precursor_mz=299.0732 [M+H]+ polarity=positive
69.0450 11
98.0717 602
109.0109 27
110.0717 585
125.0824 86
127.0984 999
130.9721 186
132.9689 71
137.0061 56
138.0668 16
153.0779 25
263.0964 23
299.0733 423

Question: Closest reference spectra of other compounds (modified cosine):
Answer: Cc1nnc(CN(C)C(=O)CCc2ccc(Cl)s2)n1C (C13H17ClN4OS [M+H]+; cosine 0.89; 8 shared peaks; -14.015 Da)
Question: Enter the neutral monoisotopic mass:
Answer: 298.0655
Question: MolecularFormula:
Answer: C12H15ClN4OS
Question: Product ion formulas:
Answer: 127.0984 C5H11N4+, 110.0717 C5H8N3+, 98.0717 C4H8N3+
Question: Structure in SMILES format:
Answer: Cc1nnc(CNC(=O)CCc2ccc(Cl)s2)n1C
Question: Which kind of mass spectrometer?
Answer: Bruker timsTOF Pro 2
Question: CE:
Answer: stepped 20/40/60 eV
Question: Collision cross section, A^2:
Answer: 157.5
